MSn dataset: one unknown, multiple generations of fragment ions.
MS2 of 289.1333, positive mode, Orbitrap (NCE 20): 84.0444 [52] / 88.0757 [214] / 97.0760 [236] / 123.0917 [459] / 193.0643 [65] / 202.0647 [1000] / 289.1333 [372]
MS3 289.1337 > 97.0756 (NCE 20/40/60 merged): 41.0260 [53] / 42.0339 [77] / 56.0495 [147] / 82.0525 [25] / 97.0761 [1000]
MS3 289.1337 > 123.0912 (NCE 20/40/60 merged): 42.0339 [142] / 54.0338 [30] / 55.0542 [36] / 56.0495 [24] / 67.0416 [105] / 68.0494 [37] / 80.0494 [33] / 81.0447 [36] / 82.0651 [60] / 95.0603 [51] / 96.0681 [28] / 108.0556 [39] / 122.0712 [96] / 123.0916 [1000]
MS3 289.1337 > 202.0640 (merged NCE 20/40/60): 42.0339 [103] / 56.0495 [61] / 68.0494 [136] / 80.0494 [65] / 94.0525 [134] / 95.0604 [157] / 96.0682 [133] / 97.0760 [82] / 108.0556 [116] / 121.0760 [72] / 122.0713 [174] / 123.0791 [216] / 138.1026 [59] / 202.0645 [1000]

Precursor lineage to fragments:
C11H21N4O3S+ -(C6H12N2O3S)-> C5H9N2+
C11H21N4O3S+ -(C4H10N2O3S)-> C7H11N2+
C11H21N4O3S+ -(C4H9NO)-> C7H12N3O2S+
- PRECURSOR_TYPE: [M+H]+
- Predicted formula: C11H20N4O3S
- Molecular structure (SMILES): Cc1nn(C)cc1C(C)NS(=O)(=O)N1CCOCC1
